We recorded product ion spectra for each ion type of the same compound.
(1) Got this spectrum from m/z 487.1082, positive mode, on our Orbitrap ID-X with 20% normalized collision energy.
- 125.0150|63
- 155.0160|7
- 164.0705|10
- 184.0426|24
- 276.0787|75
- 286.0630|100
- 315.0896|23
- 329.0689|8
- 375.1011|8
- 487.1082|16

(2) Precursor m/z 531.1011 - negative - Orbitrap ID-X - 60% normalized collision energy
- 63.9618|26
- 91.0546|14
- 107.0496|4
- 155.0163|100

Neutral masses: 486.1009 from 487.1082 as [M+H]+; 486.1029 from 531.1011 as [M+HCOO]-.
Q: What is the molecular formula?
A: C24H23ClN2O5S
Q: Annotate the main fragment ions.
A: from the [M+HCOO]- precursor, 107.0496 C7H7O-, 63.9618 O2S-
Q: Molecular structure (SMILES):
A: Cc1ccc(S(=O)(=O)N(CC(=O)Nc2ccc3c(c2)OCCO3)Cc2ccc(Cl)cc2)cc1
